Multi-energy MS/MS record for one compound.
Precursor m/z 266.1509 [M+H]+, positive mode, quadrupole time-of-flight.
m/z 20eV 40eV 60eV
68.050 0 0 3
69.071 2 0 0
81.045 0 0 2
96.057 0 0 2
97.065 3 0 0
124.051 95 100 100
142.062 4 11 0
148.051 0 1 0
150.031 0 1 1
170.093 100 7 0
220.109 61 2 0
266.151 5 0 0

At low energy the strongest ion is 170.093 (C7H12N3O2+), but at high energy 124.051 (C5H6N3O+) outgrows it.
{"fragments": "220.109 C11H14N3O2+, 170.093 C7H12N3O2+, 142.062 C5H8N3O2+, 124.051 C5H6N3O+", "formula": "C13H19N3O3", "smiles": "CCOC(=O)c1cn(C)nc1NC(=O)CC1CCC1"}
